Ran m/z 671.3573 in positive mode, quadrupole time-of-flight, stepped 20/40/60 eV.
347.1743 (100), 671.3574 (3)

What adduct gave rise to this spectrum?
[2M+Na]+
Formula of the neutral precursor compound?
C20H24N2O2
